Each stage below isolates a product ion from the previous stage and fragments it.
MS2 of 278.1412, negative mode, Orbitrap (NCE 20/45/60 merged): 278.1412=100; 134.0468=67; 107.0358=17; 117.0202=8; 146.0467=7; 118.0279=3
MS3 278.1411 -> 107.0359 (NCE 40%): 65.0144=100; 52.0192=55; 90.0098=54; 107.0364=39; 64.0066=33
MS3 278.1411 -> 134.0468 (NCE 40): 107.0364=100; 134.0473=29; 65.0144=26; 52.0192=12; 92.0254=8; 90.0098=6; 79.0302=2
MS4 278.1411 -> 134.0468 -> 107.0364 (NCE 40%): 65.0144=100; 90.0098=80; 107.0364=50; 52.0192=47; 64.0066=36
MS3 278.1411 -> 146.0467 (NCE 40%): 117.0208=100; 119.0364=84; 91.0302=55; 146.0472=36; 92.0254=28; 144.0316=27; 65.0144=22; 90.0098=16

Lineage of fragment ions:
C16H16N5- -(C11H12)-> C5H4N5- -(CHN)-> C4H3N4-
C16H16N5- -(C10H12)-> C6H4N5-
- which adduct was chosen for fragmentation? [M-H]-
- Molecular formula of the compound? C16H17N5
- Tentative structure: c1ccc2c(c1)CCCC2CNc1ncnc2[nH]ncc12
